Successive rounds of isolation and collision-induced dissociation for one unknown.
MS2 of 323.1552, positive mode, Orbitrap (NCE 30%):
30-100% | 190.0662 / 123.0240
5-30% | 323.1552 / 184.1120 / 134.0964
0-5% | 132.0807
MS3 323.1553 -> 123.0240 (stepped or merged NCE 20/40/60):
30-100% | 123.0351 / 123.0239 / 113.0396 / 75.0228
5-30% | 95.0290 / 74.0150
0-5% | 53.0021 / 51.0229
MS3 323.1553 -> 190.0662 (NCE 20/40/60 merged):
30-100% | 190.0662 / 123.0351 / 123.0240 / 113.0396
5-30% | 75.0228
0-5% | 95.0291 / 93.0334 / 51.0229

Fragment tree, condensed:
C20H20FN2O+ -(C13H16N2)-> C7H4FO+
C20H20FN2O+ -(C9H11N)-> C11H9FNO+
Q: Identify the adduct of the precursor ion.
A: [M+H]+
Q: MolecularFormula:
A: C20H19FN2O
Q: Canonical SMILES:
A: O=C(NCC#CCN1CCc2ccccc2C1)c1cccc(F)c1
